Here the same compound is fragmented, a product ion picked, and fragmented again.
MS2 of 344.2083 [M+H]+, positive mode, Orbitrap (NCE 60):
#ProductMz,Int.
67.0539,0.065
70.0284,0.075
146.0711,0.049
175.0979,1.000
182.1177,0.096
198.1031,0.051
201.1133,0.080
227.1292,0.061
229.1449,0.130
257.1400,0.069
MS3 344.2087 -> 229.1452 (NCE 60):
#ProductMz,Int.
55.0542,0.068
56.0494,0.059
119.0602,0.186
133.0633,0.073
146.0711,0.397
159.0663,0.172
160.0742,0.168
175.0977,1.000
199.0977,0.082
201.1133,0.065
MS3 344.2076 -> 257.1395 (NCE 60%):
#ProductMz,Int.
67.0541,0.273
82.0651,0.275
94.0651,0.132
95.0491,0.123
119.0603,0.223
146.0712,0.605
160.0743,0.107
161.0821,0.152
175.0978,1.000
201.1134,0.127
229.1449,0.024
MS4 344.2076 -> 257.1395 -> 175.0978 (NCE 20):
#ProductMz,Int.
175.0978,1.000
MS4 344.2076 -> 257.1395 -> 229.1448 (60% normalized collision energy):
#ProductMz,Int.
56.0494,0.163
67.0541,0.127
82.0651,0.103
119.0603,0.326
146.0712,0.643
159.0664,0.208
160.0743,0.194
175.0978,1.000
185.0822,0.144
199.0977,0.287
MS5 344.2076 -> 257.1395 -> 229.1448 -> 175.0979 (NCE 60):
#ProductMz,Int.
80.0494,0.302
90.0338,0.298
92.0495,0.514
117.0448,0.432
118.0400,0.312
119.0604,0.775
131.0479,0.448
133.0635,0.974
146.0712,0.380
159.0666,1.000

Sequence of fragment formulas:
C18H26N5O2+ -(C5H9NO2)-> C13H17N4+
C18H26N5O2+ -(C4H9NO)-> C14H17N4O+ -(C5H6O)-> C9H11N4+
C18H26N5O2+ -(C4H9NO)-> C14H17N4O+ -(CO)-> C13H17N4+ -(C4H6)-> C9H11N4+
1. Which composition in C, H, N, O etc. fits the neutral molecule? C18H25N5O2
2. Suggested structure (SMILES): CCc1c[nH]c2ncnc(N3CCC(C(=O)N4CCOCC4)CC3)c12
